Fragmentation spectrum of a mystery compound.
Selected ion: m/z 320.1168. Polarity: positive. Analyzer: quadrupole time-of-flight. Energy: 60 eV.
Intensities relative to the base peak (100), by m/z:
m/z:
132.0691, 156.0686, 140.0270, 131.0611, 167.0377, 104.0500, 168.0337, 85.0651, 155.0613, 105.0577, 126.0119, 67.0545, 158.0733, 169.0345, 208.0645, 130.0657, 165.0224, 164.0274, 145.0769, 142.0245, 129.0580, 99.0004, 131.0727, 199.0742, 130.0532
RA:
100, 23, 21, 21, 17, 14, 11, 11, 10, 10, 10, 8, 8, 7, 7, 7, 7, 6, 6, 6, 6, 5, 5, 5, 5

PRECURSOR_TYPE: [M+H]+
What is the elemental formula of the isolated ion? C16H19ClN3O2+
Fragment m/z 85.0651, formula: C5H9O+
Give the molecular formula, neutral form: C16H18ClN3O2
Functional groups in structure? amide, benzene ring, pyrazole, aryl chloride
Compound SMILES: Cc1cc(NC(=O)C2CCCCO2)n(-c2ccc(Cl)cc2)n1
Which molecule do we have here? N-[1-(4-chlorophenyl)-3-methyl-1H-pyrazol-5-yl]oxane-2-carboxamide
